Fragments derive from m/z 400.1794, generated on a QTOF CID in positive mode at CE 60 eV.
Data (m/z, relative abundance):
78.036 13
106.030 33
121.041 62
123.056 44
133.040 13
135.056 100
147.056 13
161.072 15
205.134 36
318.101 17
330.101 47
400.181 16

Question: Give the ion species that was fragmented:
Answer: [M+H]+
Question: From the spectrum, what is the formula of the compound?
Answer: C22H26ClN3O2
Question: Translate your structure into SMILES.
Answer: O=C(c1ccc(N2CCCCCC2)nc1)N1CCOC(c2ccc(Cl)cc2)C1
